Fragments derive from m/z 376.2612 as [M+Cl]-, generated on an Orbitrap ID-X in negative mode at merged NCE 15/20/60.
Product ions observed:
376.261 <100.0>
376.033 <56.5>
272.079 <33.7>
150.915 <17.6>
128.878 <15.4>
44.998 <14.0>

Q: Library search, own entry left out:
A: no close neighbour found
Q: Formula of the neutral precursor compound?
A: C20H39NO3
Q: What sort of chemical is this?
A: Sphingolipids / Ceramides
Q: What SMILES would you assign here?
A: CCCCCCCCCCCCCC=CC(O)C(CO)NC(C)=O
Q: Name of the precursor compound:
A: N-acetylsphingosine
